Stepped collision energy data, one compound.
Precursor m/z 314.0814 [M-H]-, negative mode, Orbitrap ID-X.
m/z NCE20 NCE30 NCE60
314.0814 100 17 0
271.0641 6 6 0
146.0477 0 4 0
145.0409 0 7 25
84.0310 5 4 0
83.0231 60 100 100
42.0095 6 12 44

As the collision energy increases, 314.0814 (C15H13ClN5O-) gives way to 83.0231 (CHN5-) as the dominant ion.
{"fragments": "83.0231 CHN5-", "formula": "C15H14ClN5O", "smiles": "c1cc(COc2ccc(CNc3nn[nH]n3)cc2)ccc1Cl"}
